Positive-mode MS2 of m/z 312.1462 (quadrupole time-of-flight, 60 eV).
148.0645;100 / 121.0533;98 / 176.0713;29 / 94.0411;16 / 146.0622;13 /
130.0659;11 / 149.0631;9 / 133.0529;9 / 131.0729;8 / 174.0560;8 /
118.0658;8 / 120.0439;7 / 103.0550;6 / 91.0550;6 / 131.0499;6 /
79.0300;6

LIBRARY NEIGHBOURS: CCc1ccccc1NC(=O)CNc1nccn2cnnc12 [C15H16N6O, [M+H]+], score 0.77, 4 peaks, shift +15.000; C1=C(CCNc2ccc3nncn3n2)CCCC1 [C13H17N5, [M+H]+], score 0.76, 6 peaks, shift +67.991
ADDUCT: [M+H]+
CANDIDATE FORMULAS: C10H23Cl2N7 (-0.9 ppm), C16H17N5O2 (+2.2 ppm), C11H17F4N5O (+6.4 ppm); 28 CHNOPSFCl formulas within 10 ppm
FORMULA: C16H17N5O2
RDBE: 11
SMILES: COc1cc2c(cc1OC)CN(c1ccc3nncn3n1)CC2
NAME: 6,7-dimethoxy-2-{[1,2,4]triazolo[4,3-b]pyridazin-6-yl}-1,2,3,4-tetrahydroisoquinoline
